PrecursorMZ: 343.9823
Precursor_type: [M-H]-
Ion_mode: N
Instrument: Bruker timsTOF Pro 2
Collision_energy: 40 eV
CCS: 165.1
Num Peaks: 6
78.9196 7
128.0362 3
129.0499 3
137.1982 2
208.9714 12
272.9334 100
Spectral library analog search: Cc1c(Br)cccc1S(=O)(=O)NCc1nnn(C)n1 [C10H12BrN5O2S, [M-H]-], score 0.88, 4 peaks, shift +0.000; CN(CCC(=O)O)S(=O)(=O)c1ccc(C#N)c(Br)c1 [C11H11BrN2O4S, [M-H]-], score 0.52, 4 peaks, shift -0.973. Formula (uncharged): C10H12BrN5O2S. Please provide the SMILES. Cc1cc(Br)cc(S(=O)(=O)NCc2nnn(C)n2)c1.
